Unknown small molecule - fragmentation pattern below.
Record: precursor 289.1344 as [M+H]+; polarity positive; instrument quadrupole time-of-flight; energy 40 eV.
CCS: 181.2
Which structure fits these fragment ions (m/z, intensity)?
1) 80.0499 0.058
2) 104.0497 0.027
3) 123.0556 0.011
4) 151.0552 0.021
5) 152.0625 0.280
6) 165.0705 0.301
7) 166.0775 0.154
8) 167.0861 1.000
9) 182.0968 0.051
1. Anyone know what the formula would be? C19H16N2O
2. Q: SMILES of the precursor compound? O=C(NC(c1ccccc1)c1ccccc1)c1ccncc1
